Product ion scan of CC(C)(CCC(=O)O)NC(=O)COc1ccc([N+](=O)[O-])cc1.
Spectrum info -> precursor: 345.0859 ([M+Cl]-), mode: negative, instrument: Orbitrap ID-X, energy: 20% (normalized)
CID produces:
mass,INTENSITY,label
138.020,12,C6H4NO3-
280.983,9,
309.109,100,C14H17N2O6-
